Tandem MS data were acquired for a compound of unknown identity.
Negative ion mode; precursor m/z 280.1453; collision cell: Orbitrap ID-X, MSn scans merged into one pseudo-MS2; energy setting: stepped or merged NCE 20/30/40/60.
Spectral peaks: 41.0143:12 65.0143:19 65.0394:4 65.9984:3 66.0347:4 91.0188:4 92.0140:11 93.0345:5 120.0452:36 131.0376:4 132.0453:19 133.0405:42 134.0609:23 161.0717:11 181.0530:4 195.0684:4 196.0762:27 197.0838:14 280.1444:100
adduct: [M-H]-
neutral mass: 281.1528
precursor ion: C17H18N3O-
fragments: 196.0762 C13H10NO-; 132.0453 C8H6NO-; 120.0452 C7H6NO-
formula: C17H19N3O
rdbe: 10
class: Organic nitrogen compounds > Organonitrogen compounds > Amines
groups: phenol; aniline nitrogen; benzene ring
smiles: Cc1ccc(N(CC2=NCCN2)c2cccc(O)c2)cc1
name: phentolamine
